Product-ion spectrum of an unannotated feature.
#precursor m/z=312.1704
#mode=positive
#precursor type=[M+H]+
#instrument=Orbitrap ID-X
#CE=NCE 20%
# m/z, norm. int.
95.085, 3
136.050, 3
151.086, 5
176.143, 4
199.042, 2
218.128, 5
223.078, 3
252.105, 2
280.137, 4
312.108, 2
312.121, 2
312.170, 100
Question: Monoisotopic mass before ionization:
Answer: 311.1634
Question: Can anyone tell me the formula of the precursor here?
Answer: C18H22N3O2+
Question: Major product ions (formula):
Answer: 151.086 C8H11N2O+
Question: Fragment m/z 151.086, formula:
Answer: C8H11N2O+
Question: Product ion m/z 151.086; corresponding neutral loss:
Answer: C10H11NO
Question: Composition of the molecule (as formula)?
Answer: C18H21N3O2
Question: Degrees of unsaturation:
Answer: 10
Question: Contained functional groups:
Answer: amide; benzene ring; pyrimidine
Question: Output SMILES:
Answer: Cc1cccc(NC(=O)Cn2cnc3c(c2=O)CCCC3)c1C
Question: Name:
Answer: N-(2,3-dimethylphenyl)-2-(4-oxo-3,4,5,6,7,8-hexahydroquinazolin-3-yl)acetamide
